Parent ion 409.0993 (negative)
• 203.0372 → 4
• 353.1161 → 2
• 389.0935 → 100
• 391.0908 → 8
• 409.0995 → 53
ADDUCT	[M-H]-
FORMULA	C20H16ClFN6O
FRAGMENTS	389.0935 C20H14ClN6O-, 203.0372 C9H4FN4O-
SMILES	c1nn(-c2cccc(Cl)c2)c(CC)c1C(=O)Nc1cc(-c2nc[nH]n2)ccc1F
INSTRUMENT	Bruker timsTOF Pro 2
COLLISION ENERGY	20 eV
CCS	190.5
